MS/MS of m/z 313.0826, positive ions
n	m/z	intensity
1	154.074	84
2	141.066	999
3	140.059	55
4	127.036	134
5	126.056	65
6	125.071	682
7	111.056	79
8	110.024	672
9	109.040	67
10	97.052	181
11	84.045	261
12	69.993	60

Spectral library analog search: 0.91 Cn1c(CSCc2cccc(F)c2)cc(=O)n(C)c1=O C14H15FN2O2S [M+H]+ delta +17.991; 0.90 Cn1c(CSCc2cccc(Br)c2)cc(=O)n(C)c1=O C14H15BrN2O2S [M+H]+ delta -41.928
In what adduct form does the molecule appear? [M+H]+
Formulas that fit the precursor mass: C14H14F2N2O2S (+2.9 ppm), C14H9FN6O2 (-5.7 ppm), C10H21N2O3PS2 (+7.1 ppm), C9H12F4N6S (-8.7 ppm); 70 CHNOPSFCl formulas within 10 ppm
Formula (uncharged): C14H14F2N2O2S
Main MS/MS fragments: 141.066 C6H9N2O2+, 125.071 C6H9N2O+, 110.024 C5H4NO2+
Unsaturation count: 8
Structure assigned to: 6-({[(3,4-difluorophenyl)methyl]sulfanyl}methyl)-1,3-dimethyl-1,2,3,4-tetrahydropyrimidine-2,4-dione
Inferred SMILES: Cn1c(CSCc2ccc(F)c(F)c2)cc(=O)n(C)c1=O
Which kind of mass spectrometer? Bruker timsTOF Pro 2
Which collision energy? 60 eV
CCS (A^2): 159.3
